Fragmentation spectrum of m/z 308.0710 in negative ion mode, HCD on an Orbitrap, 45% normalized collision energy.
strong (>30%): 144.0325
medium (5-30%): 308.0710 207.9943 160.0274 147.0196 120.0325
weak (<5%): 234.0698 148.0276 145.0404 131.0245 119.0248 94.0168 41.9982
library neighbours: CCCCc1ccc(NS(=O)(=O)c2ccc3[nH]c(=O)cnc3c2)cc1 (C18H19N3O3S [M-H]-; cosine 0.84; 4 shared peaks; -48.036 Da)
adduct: [M-H]-
neutral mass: 309.0783
formula: C13H15N3O4S
groups: alcohol, sulfonamide, benzene ring, piperidine
smiles: O=c1cnc2cc(S(=O)(=O)N3CCCC(O)C3)ccc2[nH]1
